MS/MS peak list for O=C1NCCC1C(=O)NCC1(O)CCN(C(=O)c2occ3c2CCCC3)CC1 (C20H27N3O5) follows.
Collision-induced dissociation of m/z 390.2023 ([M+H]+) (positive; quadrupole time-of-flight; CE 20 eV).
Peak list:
dominant | 195.1137 [C10H15N2O2+], 244.1340 [C15H18NO2+], 372.1925 [C20H26N3O4+]
intermediate | 149.0605 [C9H9O2+], 207.1137 [C11H15N2O2+], 224.1398 [C11H18N3O2+], 250.1189 [C12H16N3O3+], 261.1605 [C15H21N2O2+], 390.2032 [C20H28N3O5+]
minor | 96.0815 [C6H10N+], 140.0712 [C7H10NO2+], 178.0872 [C10H12NO2+]
CCS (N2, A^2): 195.9
